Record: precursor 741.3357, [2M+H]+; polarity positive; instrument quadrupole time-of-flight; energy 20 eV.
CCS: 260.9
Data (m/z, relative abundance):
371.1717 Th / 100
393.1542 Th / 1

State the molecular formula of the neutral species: C19H22N4O4.
